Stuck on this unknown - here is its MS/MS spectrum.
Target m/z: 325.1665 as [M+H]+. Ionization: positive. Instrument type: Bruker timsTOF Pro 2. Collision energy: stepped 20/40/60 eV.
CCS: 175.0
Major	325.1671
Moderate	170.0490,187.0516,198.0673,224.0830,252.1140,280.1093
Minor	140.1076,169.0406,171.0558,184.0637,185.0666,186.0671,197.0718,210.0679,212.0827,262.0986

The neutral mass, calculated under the [M+H]+ assumption, is 325.1665 - 1.0073 = 324.1592 Da.
For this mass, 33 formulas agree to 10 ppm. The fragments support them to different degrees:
C9H22FN8O2P +1.5 ppm, 97%
C18H20N4O2 +1.8 ppm, 95%
C13H21ClN8 +4.5 ppm, 86%
Result: C18H20N4O2 (+1.8 ppm, RDBE 11). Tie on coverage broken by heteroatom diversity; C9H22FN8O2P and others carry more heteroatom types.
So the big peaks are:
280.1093 C16H14N3O2+, loss of dimethylamine or ethylamine (C2H7N)
252.1140 C15H14N3O+, loss of C3H7NO
224.0830 C13H10N3O+, loss of C5H11NO
198.0673 C11H8N3O+, loss of C7H13NO
170.0490 C10H6N2O+, loss of C8H15N2O
Annotated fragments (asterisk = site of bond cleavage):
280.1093 *C(=O)C1CCN(c2ncnc3c2oc2ccccc23)CC1
252.1140 *C1CCN(c2ncnc3c2oc2ccccc23)CC1
170.0490 *c1ncnc2c1oc1ccccc12
Identified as c1(N2CCC(C(=O)N(C)C)CC2)ncnc2c1oc1ccccc12 (molecular formula C18H20N4O2).
